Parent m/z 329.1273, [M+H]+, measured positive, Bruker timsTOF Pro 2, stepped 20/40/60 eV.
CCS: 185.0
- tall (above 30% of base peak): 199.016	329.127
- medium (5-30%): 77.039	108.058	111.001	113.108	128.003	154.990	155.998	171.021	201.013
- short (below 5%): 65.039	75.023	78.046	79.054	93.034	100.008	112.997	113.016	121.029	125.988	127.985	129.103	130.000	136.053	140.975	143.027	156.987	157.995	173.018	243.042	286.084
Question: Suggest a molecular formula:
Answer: C15H21ClN2O4
Question: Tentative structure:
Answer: COc1cc(C(=O)N2CCN(CCO)CC2)cc(Cl)c1OC
